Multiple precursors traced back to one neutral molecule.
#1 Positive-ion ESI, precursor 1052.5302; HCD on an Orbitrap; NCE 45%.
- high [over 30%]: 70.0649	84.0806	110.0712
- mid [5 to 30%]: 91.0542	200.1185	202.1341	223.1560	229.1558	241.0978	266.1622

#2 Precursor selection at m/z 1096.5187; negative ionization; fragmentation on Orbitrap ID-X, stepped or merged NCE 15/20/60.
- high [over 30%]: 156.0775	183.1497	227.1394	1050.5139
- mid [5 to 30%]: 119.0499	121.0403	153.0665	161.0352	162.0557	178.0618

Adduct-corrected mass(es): 1051.5229 from 1052.5302 as [M+H]+, 1051.5205 from 1096.5187 as [M+HCOO]-.
Chemical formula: C52H69N13O11. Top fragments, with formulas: from the [M+HCOO]- precursor, 1050.5139 C52H68N13O11-; 227.1394 C11H19N2O3-; 183.1497 C10H19N2O-; 121.0403 C6H5N2O-; 119.0499 C8H7O-. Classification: Amino acids, peptides, and analogues. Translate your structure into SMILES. N(C(=O)C(CCCCNC(=O)C(CCCN=C(N)N)NC(=O)OCc1ccccc1)NC(=O)C(Cc1ccc(O)cc1)NC(=O)c1cccnc1)C(Cc1cnc[nH]1)C(=O)N1CCCC1C(=O)NC(C(=O)O)C(C)CC.
